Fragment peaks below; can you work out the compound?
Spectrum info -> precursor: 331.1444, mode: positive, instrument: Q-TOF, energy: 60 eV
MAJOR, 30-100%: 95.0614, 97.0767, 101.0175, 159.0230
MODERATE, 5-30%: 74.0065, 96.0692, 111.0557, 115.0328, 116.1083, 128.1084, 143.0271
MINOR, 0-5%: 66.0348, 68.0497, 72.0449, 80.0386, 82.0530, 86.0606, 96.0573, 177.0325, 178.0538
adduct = [M+H]+
neutral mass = 330.1362
precursor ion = C13H23N4O4S+
fragments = 101.0175 C3H5N2S+, 97.0767 C5H9N2+, 95.0614 C5H7N2+
formula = C13H22N4O4S
rdbe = 5
groups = amide, sulfonamide, morpholine, imidazole
smiles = CCC1CN(C(=O)CNS(=O)(=O)c2cn(C)c(C)n2)CCO1
